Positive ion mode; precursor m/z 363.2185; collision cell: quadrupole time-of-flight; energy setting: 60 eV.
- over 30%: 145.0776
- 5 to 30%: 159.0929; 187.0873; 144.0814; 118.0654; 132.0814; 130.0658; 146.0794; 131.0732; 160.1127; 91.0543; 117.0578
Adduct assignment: [M+H]+. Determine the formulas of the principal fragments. 187.0873 C11H11N2O+, 159.0929 C10H11N2+, 145.0776 C9H9N2+. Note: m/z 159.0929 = C10H11N2+. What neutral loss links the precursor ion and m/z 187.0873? C11H16N2. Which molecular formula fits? C22H26N4O. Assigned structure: Cc1cccc2[nH]c(CCC(=O)NCC3CCN(C)c4ccccc43)nc12.
